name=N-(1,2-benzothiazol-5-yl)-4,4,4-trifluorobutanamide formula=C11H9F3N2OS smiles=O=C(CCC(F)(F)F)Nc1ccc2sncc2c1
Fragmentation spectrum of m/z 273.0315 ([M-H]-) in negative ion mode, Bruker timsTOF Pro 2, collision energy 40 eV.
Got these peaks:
# Ion m/z | Rel. Int.
131.9907 | 9
134.0055 | 4
148.0089 | 5
149.0178 | 13
159.0017 | 100
184.0106 | 2
185.0176 | 69
205.0240 | 5
213.0122 | 9
CCS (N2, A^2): 177.6
